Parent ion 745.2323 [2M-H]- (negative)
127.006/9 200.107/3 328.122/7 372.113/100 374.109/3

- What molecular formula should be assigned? C19H20ClN3O3
- Identify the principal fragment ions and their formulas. 372.113 C19H19ClN3O3-; 328.122 C18H19ClN3O-; 127.006 C5H4ClN2-
- From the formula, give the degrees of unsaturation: 11
- Top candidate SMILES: O=C(O)c1cccc(CNC(=O)C2CCN(c3ccc(Cl)cn3)CC2)c1
- MS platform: Bruker timsTOF Pro 2
- Collision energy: stepped 20/40/60 eV
- CCS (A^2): 277.4
